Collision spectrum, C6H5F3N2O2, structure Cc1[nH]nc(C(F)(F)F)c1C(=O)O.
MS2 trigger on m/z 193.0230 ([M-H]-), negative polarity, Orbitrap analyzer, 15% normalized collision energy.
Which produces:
(97.0091, 3%) (125.0040, 16%) (153.0100, 42%) (173.0159, 100%) (193.0224, 34%)
